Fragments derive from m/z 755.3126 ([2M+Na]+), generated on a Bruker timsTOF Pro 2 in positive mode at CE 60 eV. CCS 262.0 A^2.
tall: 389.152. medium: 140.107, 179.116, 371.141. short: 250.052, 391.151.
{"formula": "C18H26N2O4S", "groups": "lactam, sulfonamide, benzene ring", "smiles": "CC(CNS(=O)(=O)c1cccc2c1OC(C)(C)C2)N1CCCCC1=O", "name": "2,2-dimethyl-N-[2-(2-oxopiperidin-1-yl)propyl]-2,3-dihydro-1-benzofuran-7-sulfonamide"}
